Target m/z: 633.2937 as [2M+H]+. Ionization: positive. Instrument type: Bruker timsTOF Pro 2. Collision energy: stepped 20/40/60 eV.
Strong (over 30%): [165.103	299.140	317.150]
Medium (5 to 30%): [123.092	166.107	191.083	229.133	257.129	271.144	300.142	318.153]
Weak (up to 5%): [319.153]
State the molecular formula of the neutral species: C17H20N2O4
Write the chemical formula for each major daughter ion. 317.150 C17H21N2O4+; 299.140 C17H19N2O3+; 271.144 C16H19N2O2+; 257.129 C15H17N2O2+; 229.133 C14H17N2O+; 191.083 C10H11N2O2+; 165.103 C9H13N2O+; 123.092 C7H11N2+
What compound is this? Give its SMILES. CC(=O)Nc1cc(NC(=O)C2CC=CCC2C(=O)O)ccc1C
